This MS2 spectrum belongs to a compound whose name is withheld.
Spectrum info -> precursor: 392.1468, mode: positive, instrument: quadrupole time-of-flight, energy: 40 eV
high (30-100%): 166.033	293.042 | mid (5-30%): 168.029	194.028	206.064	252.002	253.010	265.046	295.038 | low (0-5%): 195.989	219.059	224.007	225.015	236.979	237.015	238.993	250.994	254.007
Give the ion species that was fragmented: [M+H]+. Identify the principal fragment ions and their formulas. 293.042 C13H13N2O2S2+; 253.010 C10H9N2O2S2+; 252.002 C10H8N2O2S2+. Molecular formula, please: C19H25N3O2S2. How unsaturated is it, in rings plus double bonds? 9. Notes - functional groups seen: amide, thioether, thiophene, pyrimidine. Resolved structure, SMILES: C=CCn1c(SCC(=O)NC2CCCCC2)nc2sc(CC)cc2c1=O.
